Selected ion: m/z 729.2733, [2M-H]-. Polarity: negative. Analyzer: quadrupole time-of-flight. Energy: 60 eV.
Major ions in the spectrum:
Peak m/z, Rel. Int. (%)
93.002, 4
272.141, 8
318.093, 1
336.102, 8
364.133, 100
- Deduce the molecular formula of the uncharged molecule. C17H23N3O4S
- Report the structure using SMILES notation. CCS(=O)(=O)NCc1ccc(C(=O)N2C3CCC2CC(=O)NC3)cc1
- Record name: N-[(4-{4-oxo-3,9-diazabicyclo[4.2.1]nonane-9-carbonyl}phenyl)methyl]ethane-1-sulfonamide
